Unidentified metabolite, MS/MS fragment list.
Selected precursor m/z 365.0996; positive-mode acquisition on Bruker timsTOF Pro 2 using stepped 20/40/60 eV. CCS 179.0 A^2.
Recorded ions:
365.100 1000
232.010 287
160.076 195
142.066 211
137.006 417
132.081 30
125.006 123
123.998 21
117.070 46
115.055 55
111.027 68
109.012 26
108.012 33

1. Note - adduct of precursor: [M+H]+
2. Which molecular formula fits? C17H20N2O3S2
3. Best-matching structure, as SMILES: CS(=O)(=O)NCCc1ccc(C(=O)N2CCc3ccccc3C2)s1
